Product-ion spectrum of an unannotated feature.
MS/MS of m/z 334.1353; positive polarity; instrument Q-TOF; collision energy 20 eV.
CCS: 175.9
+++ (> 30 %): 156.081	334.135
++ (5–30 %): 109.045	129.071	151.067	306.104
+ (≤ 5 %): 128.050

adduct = [M+H]+
neutral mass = 333.1277
precursor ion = C20H17FN3O+
fragments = 306.104 C18H13FN3O+; 151.067 C8H8FN2+; 128.050 C9H6N+; 109.045 C7H6F+
neutral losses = C2H4 (ethylene) to 306.104
diagnostic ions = 109.045 = fluorobenzyl
formula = C20H16FN3O
rdbe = 14
groups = nitrile, benzene ring, aryl fluoride
name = 3-(1-{3-[(3-fluorophenyl)methyl]-1,2,4-oxadiazol-5-yl}cyclobutyl)benzonitrile
smiles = c1(F)cccc(Cc2noc(C3(c4cccc(C#N)c4)CCC3)n2)c1
